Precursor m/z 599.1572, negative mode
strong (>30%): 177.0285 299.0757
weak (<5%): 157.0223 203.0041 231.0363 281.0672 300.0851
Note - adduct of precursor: [2M-H]-
Computed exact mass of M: 300.0834
Which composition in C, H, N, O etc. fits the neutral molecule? C12H11F3N4O2
Canonical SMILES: C(=O)(Nc1cc(C(F)(F)F)c[nH]c1=O)C(C)n1ccnc1
Which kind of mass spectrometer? Bruker timsTOF Pro 2
CE: stepped 20/40/60 eV
Collision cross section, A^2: 235.2
